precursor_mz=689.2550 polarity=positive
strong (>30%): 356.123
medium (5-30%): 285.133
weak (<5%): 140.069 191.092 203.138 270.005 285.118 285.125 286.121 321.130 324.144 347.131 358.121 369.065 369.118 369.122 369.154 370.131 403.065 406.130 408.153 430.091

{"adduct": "[2M+Na]+", "formula": "C17H15N7O", "smiles": "Cn1ncc(C(=O)Nc2ccc(-c3nnc[nH]3)cc2)c1-n1cccc1", "instrument": "Bruker timsTOF Pro 2", "collision_energy": "40 eV", "ccs": "249.2"}
